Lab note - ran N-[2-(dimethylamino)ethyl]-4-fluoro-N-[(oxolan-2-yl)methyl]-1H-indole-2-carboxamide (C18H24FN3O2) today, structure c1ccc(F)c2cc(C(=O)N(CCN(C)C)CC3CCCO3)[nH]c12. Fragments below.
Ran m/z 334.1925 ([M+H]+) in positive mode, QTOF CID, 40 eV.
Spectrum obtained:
<peaks>
(85.065, 111) <C5H9O+>
(128.108, 73) <C7H14NO+>
(162.035, 186) <C9H5FNO+>
(205.078, 244) <C11H10FN2O+>
(217.079, 32) <C12H10FN2O+>
(289.136, 999) <C16H18FN2O2+>
</peaks>
Collision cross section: 182.1
